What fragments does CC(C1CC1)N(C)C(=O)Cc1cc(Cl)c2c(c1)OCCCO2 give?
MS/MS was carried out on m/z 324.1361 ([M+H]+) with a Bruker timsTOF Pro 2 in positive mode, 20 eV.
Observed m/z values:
ProductMz  RelativeIntensity  assignment
324.1369  90  C17H23ClNO3+
256.0741  100  C12H15ClNO3+
197.0368  13  C10H10ClO2+
100.1126  22  C6H14N+
69.0701  7  C5H9+
